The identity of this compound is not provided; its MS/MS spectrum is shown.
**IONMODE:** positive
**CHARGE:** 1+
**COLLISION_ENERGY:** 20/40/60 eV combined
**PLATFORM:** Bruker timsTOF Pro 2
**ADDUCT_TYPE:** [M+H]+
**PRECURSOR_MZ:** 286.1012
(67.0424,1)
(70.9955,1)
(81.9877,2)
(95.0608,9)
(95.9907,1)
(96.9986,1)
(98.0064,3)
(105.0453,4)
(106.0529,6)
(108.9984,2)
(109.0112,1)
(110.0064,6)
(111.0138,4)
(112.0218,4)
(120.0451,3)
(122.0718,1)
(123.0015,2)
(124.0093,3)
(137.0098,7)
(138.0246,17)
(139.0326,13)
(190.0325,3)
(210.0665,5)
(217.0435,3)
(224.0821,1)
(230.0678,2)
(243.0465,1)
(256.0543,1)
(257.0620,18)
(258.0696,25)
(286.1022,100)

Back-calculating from [M+H]+, 286.1012 - 1.0073 yields a neutral mass of 285.0939 Da.
Q: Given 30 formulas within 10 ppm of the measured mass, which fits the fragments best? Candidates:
C7H17ClFN7S +0.2 ppm, 75%
C15H15N3OS +1.2 ppm, 93%
C12H16FN3O2S -2.8 ppm, 70%
The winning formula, C15H15N3OS, shows a +1.2 ppm deviation and RDBE 10.
The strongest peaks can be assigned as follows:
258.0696 C13H12N3OS+, loss of ethylene (C2H4)
257.0620 C13H11N3OS+, loss of C2H5
190.0325 C10H8NOS+, loss of C5H8N2
Fragment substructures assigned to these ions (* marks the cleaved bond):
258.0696 *Oc1ccccc1-c1nc(-c2cnn(C)c2)cs1
257.0620 *Oc1ccccc1-c1nc(-c2cnn(C)c2)cs1
190.0325 *COc1ccccc1-c1nc(*)cs1
The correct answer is 2-(2-ethoxyphenyl)-4-(1-methyl-1H-pyrazol-4-yl)-1,3-thiazole, C15H15N3OS, SMILES CCOc1ccccc1-c1nc(-c2cnn(C)c2)cs1.
